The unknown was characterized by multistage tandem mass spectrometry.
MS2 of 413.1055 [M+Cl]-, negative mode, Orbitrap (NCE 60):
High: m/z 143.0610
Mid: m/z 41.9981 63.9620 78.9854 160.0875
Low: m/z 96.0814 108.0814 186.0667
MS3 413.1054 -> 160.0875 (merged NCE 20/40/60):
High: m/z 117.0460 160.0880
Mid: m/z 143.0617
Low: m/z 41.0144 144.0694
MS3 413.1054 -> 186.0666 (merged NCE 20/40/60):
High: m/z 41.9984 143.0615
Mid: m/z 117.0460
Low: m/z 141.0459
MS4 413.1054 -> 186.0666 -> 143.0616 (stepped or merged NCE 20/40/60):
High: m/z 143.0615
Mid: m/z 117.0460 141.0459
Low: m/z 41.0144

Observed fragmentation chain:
C17H22ClN4O4S- -(C8H12ClNO4S)-> C9H10N3-
C17H22ClN4O4S- -(C7H14ClNO3S)-> C10H8N3O- -(CHNO)-> C9H7N2-
FORMULA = C17H22N4O4S
SMILES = CC(NC(=O)N1CCOC2(CCS(=O)(=O)C2)C1)c1nc2ccccc2[nH]1
